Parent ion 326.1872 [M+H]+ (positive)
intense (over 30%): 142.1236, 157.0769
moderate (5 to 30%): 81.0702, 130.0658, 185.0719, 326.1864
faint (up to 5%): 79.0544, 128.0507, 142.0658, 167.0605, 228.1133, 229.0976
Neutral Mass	325.1790
Candidate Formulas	C19H23N3O2 (+2.8 ppm), C9H21F2N9O2 (+4.0 ppm), C13H25F2N3O4 (-4.3 ppm); 27 CHNOPSFCl formulas within 10 ppm
Formula	C19H23N3O2
Precursor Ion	C19H24N3O2+
Smiles	O=C(Cc1cnn(-c2ccccc2)c1)N1CCOC2CCCCC21
Instrument	Bruker timsTOF Pro 2
Collision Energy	40 eV
Ccs	187.7
